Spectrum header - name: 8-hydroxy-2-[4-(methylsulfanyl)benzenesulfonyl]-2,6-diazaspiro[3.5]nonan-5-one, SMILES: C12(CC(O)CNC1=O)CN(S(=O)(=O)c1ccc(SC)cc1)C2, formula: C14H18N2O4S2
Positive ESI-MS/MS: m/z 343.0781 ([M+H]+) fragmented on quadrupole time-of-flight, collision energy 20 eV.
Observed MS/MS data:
x <- c(110.0601, 123.0263, 138.0557, 139.0210, 155.0807, 170.9934, 179.1301, 186.9883, 219.0435, 247.1460, 325.0673, 343.0790)
i <- c(9, 11, 2, 9, 6, 78, 6, 54, 100, 2, 9, 15)
annotation <- c("C6H8NO+", "C7H7S+", "C7H8NO2+", NA, "C7H11N2O2+", "C7H7OS2+", NA, "C7H7O2S2+", "C7H11N2O4S+", NA, "C14H17N2O3S2+", "C14H19N2O4S2+")
Collision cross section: 177.6
